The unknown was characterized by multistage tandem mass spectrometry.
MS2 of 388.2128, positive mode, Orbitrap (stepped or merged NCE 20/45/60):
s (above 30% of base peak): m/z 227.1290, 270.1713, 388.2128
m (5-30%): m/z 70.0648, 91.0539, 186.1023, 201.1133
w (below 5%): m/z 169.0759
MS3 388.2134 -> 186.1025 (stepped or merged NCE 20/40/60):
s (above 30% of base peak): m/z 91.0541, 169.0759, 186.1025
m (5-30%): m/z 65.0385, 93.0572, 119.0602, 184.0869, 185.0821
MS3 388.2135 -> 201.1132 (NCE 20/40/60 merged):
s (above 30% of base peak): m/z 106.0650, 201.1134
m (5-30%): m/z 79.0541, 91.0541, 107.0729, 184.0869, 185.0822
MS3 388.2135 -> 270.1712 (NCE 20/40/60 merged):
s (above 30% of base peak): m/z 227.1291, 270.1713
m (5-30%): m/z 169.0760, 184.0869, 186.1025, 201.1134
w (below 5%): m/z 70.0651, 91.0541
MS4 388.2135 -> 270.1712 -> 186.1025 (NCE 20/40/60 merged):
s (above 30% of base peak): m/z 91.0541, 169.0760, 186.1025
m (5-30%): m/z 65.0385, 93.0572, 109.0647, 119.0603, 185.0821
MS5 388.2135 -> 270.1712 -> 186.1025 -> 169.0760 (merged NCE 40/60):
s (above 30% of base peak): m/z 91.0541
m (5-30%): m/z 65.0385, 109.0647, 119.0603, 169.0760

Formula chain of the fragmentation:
C23H26N5O+ -(C12H14N2O)-> C11H12N3+
C23H26N5O+ -(C12H13NO)-> C11H13N4+
C23H26N5O+ -(C8H6O)-> C15H20N5+ -(C4H8N2)-> C11H12N3+ -(H3N)-> C11H9N2+
Adduct: [M+H]+
Formula: C23H25N5O
Smiles: c1cccc(CC(=O)N2CCN(c3ccc(Nc4ccc(C)cc4)nn3)CC2)c1
